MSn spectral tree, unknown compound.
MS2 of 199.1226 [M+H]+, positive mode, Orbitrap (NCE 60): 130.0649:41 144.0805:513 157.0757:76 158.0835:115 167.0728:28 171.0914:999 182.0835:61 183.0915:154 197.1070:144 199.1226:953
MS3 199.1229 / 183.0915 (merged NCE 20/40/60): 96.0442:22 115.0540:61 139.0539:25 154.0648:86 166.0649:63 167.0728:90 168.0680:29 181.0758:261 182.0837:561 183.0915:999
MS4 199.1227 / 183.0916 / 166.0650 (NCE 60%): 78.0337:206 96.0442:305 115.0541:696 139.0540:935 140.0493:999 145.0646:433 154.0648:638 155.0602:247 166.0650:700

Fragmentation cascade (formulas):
C13H15N2+, minus CH4 gives C12H11N2+, minus H3N gives C12H8N+
1. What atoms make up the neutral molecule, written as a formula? C13H14N2
2. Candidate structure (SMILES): c1(N)c2c(nc3ccccc13)CCCC2
3. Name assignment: Tacrine
